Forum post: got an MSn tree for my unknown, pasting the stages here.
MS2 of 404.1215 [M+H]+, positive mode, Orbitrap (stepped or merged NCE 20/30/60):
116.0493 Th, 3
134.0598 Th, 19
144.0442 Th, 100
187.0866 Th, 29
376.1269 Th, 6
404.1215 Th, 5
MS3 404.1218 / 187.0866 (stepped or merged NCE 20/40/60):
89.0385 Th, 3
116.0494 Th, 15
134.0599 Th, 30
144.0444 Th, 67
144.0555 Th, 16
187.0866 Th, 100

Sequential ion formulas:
C20H17F3N3O3+, minus C9H6F3NO2 gives C11H11N2O+
formula	C20H16F3N3O3
smiles	O=C1NCCN(C(=O)c2ccc3cc[nH]c3c2)C1c1ccc(OC(F)(F)F)cc1
